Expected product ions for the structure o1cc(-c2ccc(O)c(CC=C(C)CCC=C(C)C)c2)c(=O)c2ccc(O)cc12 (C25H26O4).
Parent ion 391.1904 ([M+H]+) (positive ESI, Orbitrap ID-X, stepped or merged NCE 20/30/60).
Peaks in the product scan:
ABUNDANT [above 30% of base peak] | 267.0653 [C16H11O4+]
LESS ABUNDANT [5-30%] | 391.1910 [C25H27O4+] 239.0702 [C15H11O3+] 211.0753 [C14H11O2+] 183.0804 165.0698 137.0231 81.0696 [C6H9+] 69.0696 [C5H9+]
LOW ABUNDANCE [below 5%] | 281.0812 255.0651 [C15H11O4+] 95.0852
